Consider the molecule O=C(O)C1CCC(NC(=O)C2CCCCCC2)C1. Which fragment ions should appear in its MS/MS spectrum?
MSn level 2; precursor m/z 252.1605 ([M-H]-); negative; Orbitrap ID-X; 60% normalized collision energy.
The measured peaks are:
41.998 535
58.029 29
80.050 35
82.066 46
110.061 47
111.045 61
128.071 999
140.108 480
206.154 63
208.170 187
252.160 23
